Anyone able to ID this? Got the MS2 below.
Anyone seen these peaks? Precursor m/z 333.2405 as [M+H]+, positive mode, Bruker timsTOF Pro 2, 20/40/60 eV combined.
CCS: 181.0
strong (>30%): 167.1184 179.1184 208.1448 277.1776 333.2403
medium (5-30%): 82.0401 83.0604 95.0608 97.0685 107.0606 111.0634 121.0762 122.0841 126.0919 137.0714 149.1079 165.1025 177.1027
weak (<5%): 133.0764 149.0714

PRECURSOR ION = C17H29N6O+
NEUTRAL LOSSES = C4H8 (butene) to 277.1776
FORMULA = C17H28N6O
NAME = [(1-tert-butyl-1H-1,2,4-triazol-5-yl)methyl]({[(2R,3S)-2-(1-methyl-1H-imidazol-2-yl)oxan-3-yl]methyl})amine
SMILES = Cn1ccnc1C1OCCCC1CNCc1ncnn1C(C)(C)C
